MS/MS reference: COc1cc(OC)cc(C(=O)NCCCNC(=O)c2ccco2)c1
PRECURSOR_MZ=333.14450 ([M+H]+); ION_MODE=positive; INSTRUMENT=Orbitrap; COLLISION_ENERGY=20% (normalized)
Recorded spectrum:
165.05452 999
152.07047 578
151.08647 361
333.14404 319
222.11249 219
265.11835 45
